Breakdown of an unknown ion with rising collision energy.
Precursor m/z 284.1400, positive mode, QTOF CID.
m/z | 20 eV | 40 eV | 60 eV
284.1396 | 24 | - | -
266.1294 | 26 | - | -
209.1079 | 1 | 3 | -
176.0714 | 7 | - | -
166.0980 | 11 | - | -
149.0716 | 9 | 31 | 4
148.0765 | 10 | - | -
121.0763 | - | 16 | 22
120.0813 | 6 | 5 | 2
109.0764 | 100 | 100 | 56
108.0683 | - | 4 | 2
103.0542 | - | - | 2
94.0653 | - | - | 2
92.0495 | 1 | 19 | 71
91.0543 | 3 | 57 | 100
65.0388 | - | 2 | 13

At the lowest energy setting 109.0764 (C6H9N2+) is the base peak; at the highest, 91.0543 (C7H7+) is.
1. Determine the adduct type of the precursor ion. [M+H]+
2. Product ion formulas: 266.1294 C16H16N3O+; 166.0980 C8H12N3O+; 149.0716 C8H9N2O+; 148.0765 C9H10NO+; 121.0763 C7H9N2+; 109.0764 C6H9N2+; 92.0495 C6H6N+; 91.0543 C7H7+
3. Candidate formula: C16H17N3O2
4. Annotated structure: Cc1ccnc(NC(=O)CNC(=O)Cc2ccccc2)c1
